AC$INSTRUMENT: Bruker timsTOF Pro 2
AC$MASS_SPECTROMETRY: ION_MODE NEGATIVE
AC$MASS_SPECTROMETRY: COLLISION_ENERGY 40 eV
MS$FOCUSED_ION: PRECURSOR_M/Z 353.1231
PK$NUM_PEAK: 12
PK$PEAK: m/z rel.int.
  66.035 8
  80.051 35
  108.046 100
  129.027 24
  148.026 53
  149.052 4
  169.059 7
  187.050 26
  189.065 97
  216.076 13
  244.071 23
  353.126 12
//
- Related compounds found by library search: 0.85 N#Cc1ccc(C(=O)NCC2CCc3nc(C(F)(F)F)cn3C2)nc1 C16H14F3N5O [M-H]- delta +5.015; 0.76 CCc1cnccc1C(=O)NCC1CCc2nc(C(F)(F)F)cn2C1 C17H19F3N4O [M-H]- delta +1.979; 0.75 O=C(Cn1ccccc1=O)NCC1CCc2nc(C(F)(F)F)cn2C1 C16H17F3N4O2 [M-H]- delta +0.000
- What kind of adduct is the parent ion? [M-H]-
- Which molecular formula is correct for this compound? C16H17F3N4O2
- Annotated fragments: 189.065 C8H8F3N2-, 187.050 C8H6F3N2-, 148.026 C5H3F3N2-
- Assigned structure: Cn1ccc(C(=O)NCC2CCc3nc(C(F)(F)F)cn3C2)cc1=O
